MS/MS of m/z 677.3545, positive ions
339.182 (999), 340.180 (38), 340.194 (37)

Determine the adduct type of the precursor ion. [2M+H]+. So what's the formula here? C19H22N4O2. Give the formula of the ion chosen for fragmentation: C38H45N8O4+. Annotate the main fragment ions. 339.182 C19H23N4O2+. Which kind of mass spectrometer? Bruker timsTOF Pro 2. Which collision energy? 20 eV. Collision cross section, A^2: 254.6.
